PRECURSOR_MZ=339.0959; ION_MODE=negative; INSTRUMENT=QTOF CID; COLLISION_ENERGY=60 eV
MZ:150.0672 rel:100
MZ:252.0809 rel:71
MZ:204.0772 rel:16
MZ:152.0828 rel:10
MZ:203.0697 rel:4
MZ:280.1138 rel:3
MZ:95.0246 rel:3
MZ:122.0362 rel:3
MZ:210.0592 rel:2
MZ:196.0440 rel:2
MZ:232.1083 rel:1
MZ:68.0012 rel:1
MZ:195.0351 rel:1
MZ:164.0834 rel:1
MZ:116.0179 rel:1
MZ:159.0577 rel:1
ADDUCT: [M-H]-
FORMULA: C14H20N4O2S2
GROUPS: amide, thioether, piperidine
SMILES: CSC1(C(=O)N2CCC(C(=O)Nc3nncs3)CC2)CCC1
